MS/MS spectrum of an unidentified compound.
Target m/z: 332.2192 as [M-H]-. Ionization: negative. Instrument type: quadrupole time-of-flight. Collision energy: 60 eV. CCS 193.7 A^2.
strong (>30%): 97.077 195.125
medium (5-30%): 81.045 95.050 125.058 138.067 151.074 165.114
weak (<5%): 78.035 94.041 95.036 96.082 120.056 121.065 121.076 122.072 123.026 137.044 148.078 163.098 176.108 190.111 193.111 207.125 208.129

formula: C16H27N7O
smiles: COCc1n[nH]c(C2CCCCN2Cc2ncnn2C(C)(C)C)n1
